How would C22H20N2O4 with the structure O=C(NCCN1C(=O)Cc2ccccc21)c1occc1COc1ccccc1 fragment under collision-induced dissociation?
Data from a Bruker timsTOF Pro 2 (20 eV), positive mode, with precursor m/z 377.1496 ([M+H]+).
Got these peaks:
[(283.109 100) [C16H15N2O3+]  (160.076 56) [C10H10NO+]  (203.082 23) [C11H11N2O2+]  (266.082 14) [C16H12NO3+]  (201.056 11) [C12H9O3+]  (377.151 8) [C22H21N2O4+]  (177.103 8) [C10H13N2O+]  (175.087 5) [C10H11N2O+]  (159.092 3) [C10H11N2+]  (255.114 3) [C15H15N2O2+]  (132.081 3) [C9H10N+]]
CCS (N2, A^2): 195.4
